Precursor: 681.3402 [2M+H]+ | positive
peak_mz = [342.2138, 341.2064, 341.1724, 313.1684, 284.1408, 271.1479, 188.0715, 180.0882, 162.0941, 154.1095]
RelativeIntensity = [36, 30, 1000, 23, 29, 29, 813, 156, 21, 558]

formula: C17H20N6O2
smiles: CCOc1ccc2cc(C(=O)N3CCCC(c4nnn[nH]4)C3)[nH]c2c1
instrument: Bruker timsTOF Pro 2
collision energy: 40 eV
ccs: 241.5
